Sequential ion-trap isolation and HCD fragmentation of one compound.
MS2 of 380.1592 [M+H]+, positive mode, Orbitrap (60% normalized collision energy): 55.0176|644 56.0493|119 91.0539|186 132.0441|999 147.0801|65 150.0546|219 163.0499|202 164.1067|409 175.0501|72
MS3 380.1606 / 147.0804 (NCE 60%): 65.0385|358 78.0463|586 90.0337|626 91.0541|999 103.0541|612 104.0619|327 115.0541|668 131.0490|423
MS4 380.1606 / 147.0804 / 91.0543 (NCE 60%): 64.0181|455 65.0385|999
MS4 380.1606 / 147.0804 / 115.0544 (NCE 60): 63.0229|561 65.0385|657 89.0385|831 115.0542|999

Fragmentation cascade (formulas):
C21H22N3O4+, minus C11H11N3O3 gives C10H11O+, minus C3H4O gives C7H7+
C21H22N3O4+, minus C11H11N3O3 gives C10H11O+, minus CH4O gives C9H7+
Suggest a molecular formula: C21H21N3O4. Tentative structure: COc1cccc(C2(NC(=O)CCn3c(=O)[nH]c(=O)c4ccccc43)CC2)c1.
